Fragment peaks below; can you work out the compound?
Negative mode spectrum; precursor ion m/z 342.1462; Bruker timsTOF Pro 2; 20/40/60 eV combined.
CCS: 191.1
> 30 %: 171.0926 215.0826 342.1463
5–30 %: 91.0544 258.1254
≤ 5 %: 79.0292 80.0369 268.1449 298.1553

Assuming [M-H]-, subtracting the adduct gives 342.1462 + 1.0073 = 343.1535 Da for the neutral.
10 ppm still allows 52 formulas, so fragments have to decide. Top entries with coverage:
C18H21N3O4 +0.8 ppm, 100%
C11H21N9O2S -1.2 ppm, 100%
C12H22N7O3P +3.8 ppm, 100%
C16H26NO5P -4.0 ppm, 100%
C17H26ClNO4 -4.5 ppm, 100%
Rather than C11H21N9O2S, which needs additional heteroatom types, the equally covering C18H21N3O4 is selected (+0.8 ppm, RDBE 10).
Explained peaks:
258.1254 C14H16N3O2-, loss of C4H4O2
171.0926 C11H11N2-, loss of C7H9NO4
91.0544 C7H7-, loss of C11H13N3O4
Fragment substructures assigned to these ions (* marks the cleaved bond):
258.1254 *OCCN(*)C(=O)c1cnn(Cc2ccccc2)c1C
171.0926 *c1cnn(Cc2ccccc2)c1C
91.0544 *Cc1ccccc1
Record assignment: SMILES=Cc1c(C(=O)N2CCOC(CC(=O)O)C2)cnn1Cc1ccccc1; formula=C18H21N3O4
